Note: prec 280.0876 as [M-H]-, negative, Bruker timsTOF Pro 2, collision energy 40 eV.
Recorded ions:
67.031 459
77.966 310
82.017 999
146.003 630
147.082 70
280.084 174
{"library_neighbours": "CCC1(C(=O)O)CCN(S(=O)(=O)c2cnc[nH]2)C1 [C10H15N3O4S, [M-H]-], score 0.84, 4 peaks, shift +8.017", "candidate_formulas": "C11H15N5O2S (+0.8 ppm), C8H16FN5O3S (-3.2 ppm), C10H20ClN3O2S (-5.7 ppm); 24 CHNOPSFCl formulas within 10 ppm", "formula": "C11H15N5O2S", "rdbe": "7", "name": "N-{2-methyl-5H,6H,7H,8H-imidazo[1,2-a]pyridin-6-yl}-1H-imidazole-4-sulfonamide", "smiles": "C1(NS(=O)(=O)c2c[nH]cn2)CCc2nc(C)cn2C1"}
